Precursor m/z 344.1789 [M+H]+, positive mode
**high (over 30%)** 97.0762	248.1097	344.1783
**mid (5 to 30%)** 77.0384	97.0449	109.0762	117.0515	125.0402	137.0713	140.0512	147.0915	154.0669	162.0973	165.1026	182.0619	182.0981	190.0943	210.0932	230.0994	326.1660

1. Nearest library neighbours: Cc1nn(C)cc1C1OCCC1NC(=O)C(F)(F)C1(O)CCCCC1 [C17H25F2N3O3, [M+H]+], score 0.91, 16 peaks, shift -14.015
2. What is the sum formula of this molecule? C16H23F2N3O3
3. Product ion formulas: 248.1097 C11H16F2NO3+, 230.0994 C11H14F2NO2+, 117.0515 C6H7F2+, 97.0762 C5H9N2+, 97.0449 C6H6F+
4. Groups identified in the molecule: amide; alcohol; pyrazole
5. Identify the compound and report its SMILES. Cc1nn(C)cc1C1OCCC1NC(=O)C(F)(F)C1(O)CCCC1
6. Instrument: Bruker timsTOF Pro 2
7. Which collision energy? 20/40/60 eV combined
8. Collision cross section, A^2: 180.1
